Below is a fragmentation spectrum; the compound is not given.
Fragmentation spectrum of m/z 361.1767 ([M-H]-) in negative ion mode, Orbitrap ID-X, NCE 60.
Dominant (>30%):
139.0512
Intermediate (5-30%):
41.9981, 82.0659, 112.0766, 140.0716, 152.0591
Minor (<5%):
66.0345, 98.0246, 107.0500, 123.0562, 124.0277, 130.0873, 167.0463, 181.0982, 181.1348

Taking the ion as [M-H]-, the neutral mass is 361.1767 + 1.0073 = 362.1840 Da.
Considering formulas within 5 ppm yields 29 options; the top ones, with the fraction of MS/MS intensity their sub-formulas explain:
C19H26N2O5 -0.5 ppm, 100%
C14H27ClN6O3 +1.8 ppm, 100%
C13H27N6O4P +2.3 ppm, 100%
Tied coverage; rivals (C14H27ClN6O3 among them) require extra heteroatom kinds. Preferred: C19H26N2O5, -0.5 ppm, RDBE 8.
Assigned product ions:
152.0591 C7H8N2O2-, loss of C12H17O3
140.0716 C7H10NO2-, loss of C12H15NO3
139.0512 C6H7N2O2-, loss of C13H18O3
82.0659 C5H8N-, loss of C14H17NO5
41.9981 CNO-, loss of C18H25NO4; cyanate
For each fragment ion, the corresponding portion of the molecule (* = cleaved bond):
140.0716 *C(=O)NC(CC(C)C)C(*)=O
139.0512 *NC(=O)C1CCCN1C(*)=O
82.0659 *NC(*)CC(C)C
Output: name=Prolylleucine; formula=C19H26N2O5; smiles=CC(C)CC(NC(=O)C1CCCN1C(=O)OCc1ccccc1)C(=O)O
